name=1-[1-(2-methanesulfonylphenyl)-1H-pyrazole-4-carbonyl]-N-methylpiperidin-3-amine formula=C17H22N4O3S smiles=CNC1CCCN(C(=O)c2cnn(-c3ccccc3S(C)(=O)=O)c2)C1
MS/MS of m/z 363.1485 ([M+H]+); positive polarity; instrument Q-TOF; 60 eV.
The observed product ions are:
**STRONG, above 30% of base peak** 114.0472; 143.0374; 249.0337 [C11H9N2O3S+]
**MEDIUM, 5-30%** 103.0426; 115.0459; 131.0374; 142.0535; 159.0328; 170.0485 [C10H6N2O+]; 222.0230
**WEAK, below 5%** 77.0391 [C6H5+]; 113.0392
Ion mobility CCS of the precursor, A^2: 182.2
